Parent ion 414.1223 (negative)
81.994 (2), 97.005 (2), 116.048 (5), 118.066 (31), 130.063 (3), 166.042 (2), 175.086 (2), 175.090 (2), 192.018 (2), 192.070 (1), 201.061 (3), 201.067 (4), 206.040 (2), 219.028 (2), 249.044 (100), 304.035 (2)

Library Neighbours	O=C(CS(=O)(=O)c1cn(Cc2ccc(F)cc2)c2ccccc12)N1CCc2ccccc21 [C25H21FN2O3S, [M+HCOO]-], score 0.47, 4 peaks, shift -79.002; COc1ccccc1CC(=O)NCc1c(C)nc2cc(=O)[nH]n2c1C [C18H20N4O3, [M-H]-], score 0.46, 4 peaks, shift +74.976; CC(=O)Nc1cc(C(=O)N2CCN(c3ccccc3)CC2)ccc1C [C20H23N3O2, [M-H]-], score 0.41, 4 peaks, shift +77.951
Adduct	[M+HCOO]-
Formula	C20H20ClN3O2
Precursor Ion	C21H21ClN3O4-
Smiles	O=C(NCC(=O)N1CCc2ccccc21)N1CCc2cc(Cl)ccc2C1
Instrument	Bruker timsTOF Pro 2
Collision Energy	40 eV
Ccs	196.3
